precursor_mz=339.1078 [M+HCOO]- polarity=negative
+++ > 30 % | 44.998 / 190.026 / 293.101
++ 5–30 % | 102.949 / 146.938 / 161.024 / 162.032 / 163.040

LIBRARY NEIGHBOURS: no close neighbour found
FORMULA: C15H18O6
SMILES: COc1cc(O)c2c(=O)oc(CC(O)CC(C)O)cc2c1
NAME: 3-(2,4-dihydroxypentyl)-8-hydroxy-6-methoxyisochromen-1-one
INSTRUMENT: Orbitrap ID-X
COLLISION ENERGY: stepped or merged NCE 20/60
